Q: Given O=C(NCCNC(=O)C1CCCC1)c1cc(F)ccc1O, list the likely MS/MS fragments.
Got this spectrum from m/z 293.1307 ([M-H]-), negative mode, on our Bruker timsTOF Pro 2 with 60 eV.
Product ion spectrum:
91.0192 Th, 36; 109.0105 Th, 6; 111.0253 Th, 100; 112.0769 Th, 10; 136.0205 Th, 12
